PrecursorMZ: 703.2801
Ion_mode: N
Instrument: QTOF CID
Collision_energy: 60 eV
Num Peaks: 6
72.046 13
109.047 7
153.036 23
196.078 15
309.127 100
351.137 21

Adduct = [2M-H]-
Formula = C17H21FN2O5
Fragments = 351.137 C17H20FN2O5-; 196.078 C10H11FNO2-; 72.046 C3H6NO-
Groups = carboxylic acid, amide, benzene ring, morpholine, aryl fluoride
Smiles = O=C(O)CN(CC1CN(C(=O)c2cccc(F)c2C)CCO1)C(C)=O
Name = 2-(N-{[4-(3-fluoro-2-methylbenzoyl)morpholin-2-yl]methyl}acetamido)acetic acid
